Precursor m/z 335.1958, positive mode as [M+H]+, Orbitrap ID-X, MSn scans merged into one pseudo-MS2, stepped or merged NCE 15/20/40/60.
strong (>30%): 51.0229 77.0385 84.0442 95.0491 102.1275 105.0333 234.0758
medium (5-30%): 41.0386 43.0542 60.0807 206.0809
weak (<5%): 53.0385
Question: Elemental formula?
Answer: C18H26N2O4
Question: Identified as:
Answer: proglumide
Question: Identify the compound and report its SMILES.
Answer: C(=O)(NC(CCC(=O)O)C(=O)N(CCC)CCC)c1ccccc1
